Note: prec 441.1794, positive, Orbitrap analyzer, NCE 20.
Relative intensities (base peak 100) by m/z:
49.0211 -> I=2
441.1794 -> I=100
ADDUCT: [M+H]+
NEUTRAL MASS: 440.1728
FORMULA: C22H25ClN6O2
SMILES: Cc1cc(C)n(-c2cc(N3CCN(C(=O)COc4ccc(Cl)cc4)CC3)nc(C)n2)n1
